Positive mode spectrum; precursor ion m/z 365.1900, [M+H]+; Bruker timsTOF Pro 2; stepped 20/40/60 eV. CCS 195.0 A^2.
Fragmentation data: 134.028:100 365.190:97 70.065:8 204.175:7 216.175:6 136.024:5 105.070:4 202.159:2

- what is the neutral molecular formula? C19H28N2O3S
- Proposed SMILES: Cc1ccc(CCC2CCN(C(=O)CN3CCCS3(=O)=O)CC2)cc1
